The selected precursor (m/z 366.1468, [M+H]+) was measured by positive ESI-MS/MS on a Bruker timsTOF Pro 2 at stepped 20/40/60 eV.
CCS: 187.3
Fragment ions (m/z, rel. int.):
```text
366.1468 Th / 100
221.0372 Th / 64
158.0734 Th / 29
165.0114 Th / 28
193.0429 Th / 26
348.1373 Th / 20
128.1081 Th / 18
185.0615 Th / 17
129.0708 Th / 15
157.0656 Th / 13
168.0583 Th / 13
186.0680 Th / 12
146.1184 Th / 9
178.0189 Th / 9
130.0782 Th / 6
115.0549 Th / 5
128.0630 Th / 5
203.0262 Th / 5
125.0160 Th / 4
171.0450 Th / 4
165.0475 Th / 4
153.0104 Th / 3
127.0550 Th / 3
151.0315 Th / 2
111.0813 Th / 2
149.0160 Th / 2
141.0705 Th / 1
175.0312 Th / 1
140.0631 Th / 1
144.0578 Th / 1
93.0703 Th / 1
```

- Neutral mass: 365.1394
- Precursor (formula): C19H25ClNO4+
- Major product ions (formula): 348.1373 C19H23ClNO3+; 221.0372 C12H10ClO2+; 193.0429 C11H10ClO+; 165.0114 C9H6ClO+; 128.1081 C7H14NO+
- Propose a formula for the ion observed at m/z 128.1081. C7H14NO+
- In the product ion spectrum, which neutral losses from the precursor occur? H2O (water) to 348.1373
- What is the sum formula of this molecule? C19H24ClNO4
- What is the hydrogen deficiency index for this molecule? 8
- What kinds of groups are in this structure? amide, alcohol, benzene ring, aryl chloride
- Output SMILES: O=C(NCC1(CCO)CCOC1)C1CC12CCOc1ccc(Cl)cc12
